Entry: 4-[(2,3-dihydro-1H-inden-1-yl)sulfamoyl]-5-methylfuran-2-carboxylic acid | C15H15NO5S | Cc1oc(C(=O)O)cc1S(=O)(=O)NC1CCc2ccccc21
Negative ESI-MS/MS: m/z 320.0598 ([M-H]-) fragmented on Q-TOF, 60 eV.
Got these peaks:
- Dominant [30-100%]: 63.961; 79.980; 81.034; 130.066
- Intermediate [5-30%]: 64.970; 65.004; 78.974; 97.031; 115.053; 116.049; 130.061; 130.071; 144.045; 160.008; 176.014
- Minor [0-5%]: 147.011; 196.045
Collision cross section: 191.1
